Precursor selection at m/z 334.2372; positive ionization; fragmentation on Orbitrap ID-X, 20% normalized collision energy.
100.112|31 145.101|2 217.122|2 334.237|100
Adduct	[M+H]+
Candidate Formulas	C18H33F2NS (-0.8 ppm), C20H31NO3 (-1.4 ppm), C13H28FN7O2 (+3.2 ppm), C17H32FNO4 (-4.8 ppm); 7 CHNOPSFCl formulas within 5 ppm
Formula	C20H31NO3
Precursor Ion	C20H32NO3+
Fragments	100.112 C6H14N+
Rdbe	6
Class	Benzenoids > Benzene and substituted derivatives
Name	carbetapentane
Smiles	CCN(CC)CCOCCOC(=O)C1(c2ccccc2)CCCC1
